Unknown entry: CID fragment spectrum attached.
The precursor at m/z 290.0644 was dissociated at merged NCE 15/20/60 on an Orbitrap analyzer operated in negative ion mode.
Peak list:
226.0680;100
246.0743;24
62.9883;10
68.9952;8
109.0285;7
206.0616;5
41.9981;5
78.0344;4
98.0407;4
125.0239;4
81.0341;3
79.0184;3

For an [M-H]- ion, the uncharged species has mass 290.0644 + 1.0073 = 291.0717 Da.
23 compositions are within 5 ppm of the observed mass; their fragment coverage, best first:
C12H12F3NO4 -0.6 ppm, 96%
C6H13F3N5O3P +3.0 ppm, 86%
C7H13ClF3N5O2 +2.4 ppm, 80%
The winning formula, C12H12F3NO4, shows a -0.6 ppm deviation and RDBE 6.
Explained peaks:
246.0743 C11H11F3NO2-, loss of carbon dioxide (CO2)
226.0680 C11H10F2NO2-, loss of CHFO2
206.0616 C11H9FNO2-, loss of CH2F2O2
109.0285 C6H5O2-, loss of C6H6F3NO2
68.9952 CF3-, loss of C11H11NO4
Substructure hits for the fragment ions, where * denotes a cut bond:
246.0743 *C1(C(F)(F)F)CCN(C(=O)c2ccc(C)o2)C1
109.0285 *C(=O)c1ccc(C)o1
68.9952 *C(F)(F)F
The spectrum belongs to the C12H12F3NO4 compound Cc1ccc(C(=O)N2CCC(C(=O)O)(C(F)(F)F)C2)o1.
